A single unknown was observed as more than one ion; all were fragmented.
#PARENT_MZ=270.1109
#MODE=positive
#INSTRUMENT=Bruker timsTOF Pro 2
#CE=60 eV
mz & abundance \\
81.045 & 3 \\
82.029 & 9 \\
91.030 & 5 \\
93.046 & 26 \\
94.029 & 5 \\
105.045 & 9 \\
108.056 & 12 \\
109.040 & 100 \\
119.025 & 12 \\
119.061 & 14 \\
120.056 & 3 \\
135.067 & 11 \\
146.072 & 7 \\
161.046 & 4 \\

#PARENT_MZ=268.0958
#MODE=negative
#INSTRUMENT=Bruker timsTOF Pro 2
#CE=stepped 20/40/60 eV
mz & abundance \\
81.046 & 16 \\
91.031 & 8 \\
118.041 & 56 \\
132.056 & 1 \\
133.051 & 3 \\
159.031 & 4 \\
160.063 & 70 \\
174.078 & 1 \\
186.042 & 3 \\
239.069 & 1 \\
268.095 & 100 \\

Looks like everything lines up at 269.1036 from 270.1109 as [M+H]+; 269.1031 from 268.0958 as [M-H]- neutral.
{"formula": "C12H11N7O", "fragments": "from the [M-H]- precursor, 186.042 C8H4N5O-, 160.063 C7H6N5-, 91.031 C5H3N2-, 81.046 C4H5N2-", "smiles": "c1(C(=O)Nc2ccc(-n3cncn3)nc2)cnn(C)c1"}
